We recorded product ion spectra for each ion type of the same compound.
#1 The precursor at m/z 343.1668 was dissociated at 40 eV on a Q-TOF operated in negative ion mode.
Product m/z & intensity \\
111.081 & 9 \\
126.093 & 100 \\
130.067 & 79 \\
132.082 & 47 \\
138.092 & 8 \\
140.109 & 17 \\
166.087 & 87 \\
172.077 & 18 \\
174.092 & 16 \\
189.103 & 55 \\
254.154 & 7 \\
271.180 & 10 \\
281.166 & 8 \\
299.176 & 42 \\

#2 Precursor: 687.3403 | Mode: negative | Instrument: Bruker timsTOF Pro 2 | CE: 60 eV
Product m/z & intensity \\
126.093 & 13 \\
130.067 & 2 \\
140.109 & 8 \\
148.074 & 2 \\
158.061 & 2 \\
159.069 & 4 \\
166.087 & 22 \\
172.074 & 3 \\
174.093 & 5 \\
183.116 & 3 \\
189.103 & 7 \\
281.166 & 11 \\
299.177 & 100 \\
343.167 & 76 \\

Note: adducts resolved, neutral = 344.1741 from 343.1668 as [M-H]-; 344.1738 from 687.3403 as [2M-H]-.
What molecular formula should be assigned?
C19H24N2O4
Exercise: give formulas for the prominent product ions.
from the [2M-H]- precursor, 343.167 C19H23N2O4-, 299.177 C18H23N2O2-, 281.166 C18H21N2O-, 166.087 C9H12NO2-, 126.093 C7H12NO-
Compound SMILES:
O=C(O)c1cccc2c1CCN(C(=O)CN1CCCCCCC1=O)C2
Which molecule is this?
2-[2-(2-oxoazocan-1-yl)acetyl]-1,2,3,4-tetrahydroisoquinoline-5-carboxylic acid
